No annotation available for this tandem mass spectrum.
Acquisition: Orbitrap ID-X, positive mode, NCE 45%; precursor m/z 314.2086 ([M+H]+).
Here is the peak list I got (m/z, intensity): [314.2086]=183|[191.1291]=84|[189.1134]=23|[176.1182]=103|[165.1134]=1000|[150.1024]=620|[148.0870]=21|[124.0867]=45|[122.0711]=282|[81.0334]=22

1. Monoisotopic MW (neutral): 313.2015
2. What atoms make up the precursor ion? C16H24N7+
3. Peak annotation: 191.1291 C10H15N4+, 176.1182 C10H14N3+, 165.1134 C8H13N4+, 150.1024 C8H12N3+, 122.0711 C6H8N3+
4. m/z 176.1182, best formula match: C10H14N3+
5. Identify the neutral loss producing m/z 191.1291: C6H9N3
6. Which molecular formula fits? C16H23N7
7. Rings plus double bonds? 9
8. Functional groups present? aniline nitrogen; piperazine; pyrimidine
9. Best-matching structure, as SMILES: CCc1cnc(N2CCN(c3ccc(N(C)C)nn3)CC2)nc1
